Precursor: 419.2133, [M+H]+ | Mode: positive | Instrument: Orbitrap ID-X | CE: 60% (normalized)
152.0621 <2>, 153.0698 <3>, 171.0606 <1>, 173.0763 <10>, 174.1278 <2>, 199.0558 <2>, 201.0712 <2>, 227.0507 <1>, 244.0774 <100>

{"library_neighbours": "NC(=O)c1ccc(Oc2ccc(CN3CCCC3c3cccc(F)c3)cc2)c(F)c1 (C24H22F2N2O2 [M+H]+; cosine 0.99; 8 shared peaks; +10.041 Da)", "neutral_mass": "418.2057", "candidate_formulas": "C18H29ClF2N6O (+0.2 ppm), C15H32F2N4O5S (-0.3 ppm), C26H27FN2O2 (+0.9 ppm), C16H34O12 (+2.4 ppm); 59 CHNOPSFCl formulas within 5 ppm", "formula": "C26H27FN2O2", "rdbe": "14", "class": "Benzenoids > Benzene and substituted derivatives > Diphenylethers", "name": "Aticaprant", "smiles": "Cc1cc(C)cc(C2CCCN2Cc2ccc(Oc3ccc(C(N)=O)cc3F)cc2)c1"}
